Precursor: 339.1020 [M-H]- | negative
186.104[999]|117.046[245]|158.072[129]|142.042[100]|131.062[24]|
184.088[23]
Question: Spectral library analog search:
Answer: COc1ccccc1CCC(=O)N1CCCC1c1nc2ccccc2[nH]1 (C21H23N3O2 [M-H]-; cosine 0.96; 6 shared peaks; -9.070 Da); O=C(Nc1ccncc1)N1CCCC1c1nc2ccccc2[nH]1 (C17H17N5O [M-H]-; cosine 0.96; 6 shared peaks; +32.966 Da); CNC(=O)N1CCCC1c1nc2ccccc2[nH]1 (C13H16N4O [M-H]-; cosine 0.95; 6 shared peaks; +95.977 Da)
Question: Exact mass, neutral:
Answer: 340.1091
Question: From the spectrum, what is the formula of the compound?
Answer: C18H17ClN4O
Question: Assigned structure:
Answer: O=C(Nc1ccc(Cl)cc1)N1CCCC1c1nc2ccccc2[nH]1
Question: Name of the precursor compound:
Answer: 2-(1H-1,3-benzodiazol-2-yl)-N-(4-chlorophenyl)pyrrolidine-1-carboxamide
Question: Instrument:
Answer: Bruker timsTOF Pro 2
Question: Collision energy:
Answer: stepped 20/40/60 eV
Question: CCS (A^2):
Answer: 181.6
